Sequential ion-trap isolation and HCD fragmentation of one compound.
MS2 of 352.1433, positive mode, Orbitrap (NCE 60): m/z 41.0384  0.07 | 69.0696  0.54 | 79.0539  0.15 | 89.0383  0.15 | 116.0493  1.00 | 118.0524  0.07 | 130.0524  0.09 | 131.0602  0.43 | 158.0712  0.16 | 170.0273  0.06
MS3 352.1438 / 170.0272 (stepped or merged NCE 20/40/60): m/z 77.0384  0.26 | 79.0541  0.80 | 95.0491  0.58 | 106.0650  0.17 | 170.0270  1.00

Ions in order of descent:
C15H22N5O3S+, minus C8H14N4O gives C7H8NO2S+
So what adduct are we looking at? [M+NH4]+
Q: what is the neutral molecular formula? C15H18N4O3S
Proposed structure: O=S(N)(=O)c1cccc(Cc2noc(C(C#N)(CC)CC)n2)c1
